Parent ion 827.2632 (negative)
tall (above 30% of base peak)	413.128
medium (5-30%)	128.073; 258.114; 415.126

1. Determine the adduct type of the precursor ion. [2M-H]-
2. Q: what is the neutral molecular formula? C22H23ClN2O4
3. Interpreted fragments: 413.128 C22H22ClN2O4-; 258.114 C15H16NO3-; 128.073 C6H10NO2-
4. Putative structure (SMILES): CC1(C(=O)O)CCN(C(=O)CC(NC(=O)c2ccccc2Cl)c2ccccc2)C1
5. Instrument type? Bruker timsTOF Pro 2
6. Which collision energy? 20/40/60 eV combined
7. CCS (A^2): 276.1
